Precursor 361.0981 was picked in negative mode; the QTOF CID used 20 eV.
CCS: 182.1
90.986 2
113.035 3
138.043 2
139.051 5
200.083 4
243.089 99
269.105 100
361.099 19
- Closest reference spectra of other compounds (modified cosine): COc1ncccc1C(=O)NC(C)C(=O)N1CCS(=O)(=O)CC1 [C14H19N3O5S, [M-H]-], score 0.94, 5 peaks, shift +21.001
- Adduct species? [M-H]-
- Formula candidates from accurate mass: C16H18N4O4S (+1.4 ppm), C14H26ClF2O2PS (+1.7 ppm), C14H25Cl2FO5 (-2.6 ppm), C12H20F2O10 (+8.1 ppm); 114 CHNOPSFCl formulas within 10 ppm
- Top-ranked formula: C16H18N4O4S
- Structure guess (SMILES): CC(NC(=O)c1cnc2ccccc2n1)C(=O)N1CCS(=O)(=O)CC1
